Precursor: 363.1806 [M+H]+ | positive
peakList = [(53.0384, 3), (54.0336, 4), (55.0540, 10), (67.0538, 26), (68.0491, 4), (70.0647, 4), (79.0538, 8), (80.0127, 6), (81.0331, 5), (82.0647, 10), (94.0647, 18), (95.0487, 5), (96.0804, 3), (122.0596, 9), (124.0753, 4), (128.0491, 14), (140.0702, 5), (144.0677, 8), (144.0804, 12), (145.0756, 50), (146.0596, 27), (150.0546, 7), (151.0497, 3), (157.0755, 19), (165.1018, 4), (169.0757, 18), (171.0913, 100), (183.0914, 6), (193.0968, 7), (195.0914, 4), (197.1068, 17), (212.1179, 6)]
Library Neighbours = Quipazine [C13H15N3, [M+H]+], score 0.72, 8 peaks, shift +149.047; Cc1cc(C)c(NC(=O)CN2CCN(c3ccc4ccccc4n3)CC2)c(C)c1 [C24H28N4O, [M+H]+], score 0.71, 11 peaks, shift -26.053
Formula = C21H22N4O2
Fragments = 197.1068 C13H13N2+, 171.0913 C11H11N2+, 169.0757 C11H9N2+, 157.0755 C10H9N2+, 145.0756 C9H9N2+, 128.0491 C9H6N+, 94.0647 C6H8N+, 82.0647 C5H8N+
Groups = amide, benzene ring, pyridine, piperazine
Smiles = O=C(c1onc2c1CCCC2)N1CCN(c2ccc3ccccc3n2)CC1
Instrument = Orbitrap ID-X
Collision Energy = NCE 60
